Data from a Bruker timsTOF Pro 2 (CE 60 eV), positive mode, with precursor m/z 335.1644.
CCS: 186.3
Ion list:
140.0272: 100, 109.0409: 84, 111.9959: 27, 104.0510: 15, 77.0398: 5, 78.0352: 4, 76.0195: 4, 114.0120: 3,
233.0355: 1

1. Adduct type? [M+H]+
2. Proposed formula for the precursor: C17H24ClN4O+
3. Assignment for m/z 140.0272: C7H7ClN+
4. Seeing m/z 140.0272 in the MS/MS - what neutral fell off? C10H17N3O
5. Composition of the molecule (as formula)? C17H23ClN4O
6. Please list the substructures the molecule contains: amide, pyridine, pyrazole, aryl chloride
7. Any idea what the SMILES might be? c1cc(C(C)NC(=O)c2cc(C)nn2C(CC)CC)ncc1Cl
